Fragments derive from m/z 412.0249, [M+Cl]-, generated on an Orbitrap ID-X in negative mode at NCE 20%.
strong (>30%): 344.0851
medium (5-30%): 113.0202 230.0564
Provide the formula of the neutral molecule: C18H16FNO3S2
Identify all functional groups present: amide; alcohol; benzene ring; thiophene; aryl fluoride
Structure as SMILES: O=C(COc1ccccc1F)NCC(O)c1ccc(-c2cccs2)s1
